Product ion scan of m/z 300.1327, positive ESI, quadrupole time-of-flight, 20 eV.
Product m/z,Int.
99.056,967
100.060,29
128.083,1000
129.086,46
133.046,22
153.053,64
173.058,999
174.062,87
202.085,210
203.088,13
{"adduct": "[M+H]+", "neutral_mass": "299.1245", "formula": "C14H16F3N3O", "rdbe": "7", "groups": "secondary amine, benzene ring, trifluoromethyl", "smiles": "c1cc(C(F)(F)F)ccc1C(C)NCc1nnc(CC)o1", "name": "[(5-ethyl-1,3,4-oxadiazol-2-yl)methyl][(1R)-1-[4-(trifluoromethyl)phenyl]ethyl]amine"}
